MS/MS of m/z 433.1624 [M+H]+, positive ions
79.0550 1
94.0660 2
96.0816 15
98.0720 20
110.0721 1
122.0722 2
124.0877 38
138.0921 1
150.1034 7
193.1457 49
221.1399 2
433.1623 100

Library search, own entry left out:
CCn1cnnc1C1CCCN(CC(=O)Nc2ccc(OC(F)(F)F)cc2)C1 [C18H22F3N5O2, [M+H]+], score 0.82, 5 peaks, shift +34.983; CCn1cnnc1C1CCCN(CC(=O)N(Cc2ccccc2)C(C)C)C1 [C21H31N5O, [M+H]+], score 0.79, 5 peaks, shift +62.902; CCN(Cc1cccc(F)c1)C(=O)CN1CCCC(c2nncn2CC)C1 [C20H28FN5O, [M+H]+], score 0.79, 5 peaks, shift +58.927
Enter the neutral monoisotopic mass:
432.1544
Candidate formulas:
C20H29ClO8 (+0.1 ppm), C20H22F2N6OS (+1.7 ppm), C14H25ClN10O2S (-4.6 ppm), C14H27ClF2N6O3S (+6.8 ppm), C18H28F4O5S (-9.8 ppm); 212 CHNOPSFCl formulas within 10 ppm
Which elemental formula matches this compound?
C20H22F2N6OS
Annotate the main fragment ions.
98.0720 C4H8N3+, 96.0816 C6H10N+
Sum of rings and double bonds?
12
Report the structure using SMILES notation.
CC(C(=O)Nc1nc(-c2ccc(F)c(F)c2)cs1)N1CCN(c2nccn2C)CC1
Name:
N-[4-(3,4-difluorophenyl)-1,3-thiazol-2-yl]-2-[4-(1-methyl-1H-imidazol-2-yl)piperazin-1-yl]propanamide
Which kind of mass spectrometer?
Bruker timsTOF Pro 2
Energy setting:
20/40/60 eV combined
CCS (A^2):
205.9
